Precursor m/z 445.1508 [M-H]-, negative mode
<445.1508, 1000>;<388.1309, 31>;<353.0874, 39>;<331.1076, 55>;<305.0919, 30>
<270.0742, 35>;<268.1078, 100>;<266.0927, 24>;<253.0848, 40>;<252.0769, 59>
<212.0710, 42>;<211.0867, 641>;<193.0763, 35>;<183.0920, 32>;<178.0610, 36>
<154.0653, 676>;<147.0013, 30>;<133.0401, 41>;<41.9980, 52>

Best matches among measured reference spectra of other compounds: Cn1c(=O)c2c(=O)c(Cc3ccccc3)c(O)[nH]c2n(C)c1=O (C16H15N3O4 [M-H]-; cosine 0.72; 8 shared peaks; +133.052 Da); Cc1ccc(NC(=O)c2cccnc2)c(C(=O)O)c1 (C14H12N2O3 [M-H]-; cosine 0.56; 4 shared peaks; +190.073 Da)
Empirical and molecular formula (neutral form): C24H22N4O5
What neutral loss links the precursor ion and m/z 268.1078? C9H7NO3
Best-matching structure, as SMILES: Cn1c(=O)c2cc(C(=O)Nc3ccc4c(c3)OCCO4)n(Cc3ccccc3)c2n(C)c1=O
Instrument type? Orbitrap ID-X
CE: stepped or merged NCE 20/45/60
